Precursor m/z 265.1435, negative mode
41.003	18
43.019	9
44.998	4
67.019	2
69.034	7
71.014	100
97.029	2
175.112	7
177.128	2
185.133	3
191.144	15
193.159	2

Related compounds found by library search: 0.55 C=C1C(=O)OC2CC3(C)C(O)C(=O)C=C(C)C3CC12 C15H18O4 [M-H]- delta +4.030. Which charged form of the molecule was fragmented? [M-H]-. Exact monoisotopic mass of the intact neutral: 266.1518. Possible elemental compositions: C10H23ClN4O2 (-0.7 ppm), C8H19FN6O3 (+1.9 ppm), C15H22O4 (-3.9 ppm); 6 CHNOPSFCl formulas within 5 ppm. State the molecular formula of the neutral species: C15H22O4. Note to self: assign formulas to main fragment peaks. 191.144 C13H19O-; 185.133 C14H17-; 175.112 C12H15O-; 71.014 C3H3O2-; 69.034 C4H5O-; 44.998 CHO2-; 43.019 C2H3O-; 41.003 C2HO-. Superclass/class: Organoheterocyclic compounds > Naphthofurans. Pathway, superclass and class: Terpenoids / Sesquiterpenoids. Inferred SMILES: C12CC=C3C(=O)OC(O)C3(O)C1(C)CCCC2(C)C. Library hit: 1,9b-dihydroxy-6,6,9a-trimethyl-1,5,5a,7,8,9-hexahydrobenzo[e][2]benzofuran-3-one. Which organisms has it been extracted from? Warburgia ugandensis. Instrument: Orbitrap ID-X. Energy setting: NCE 60.
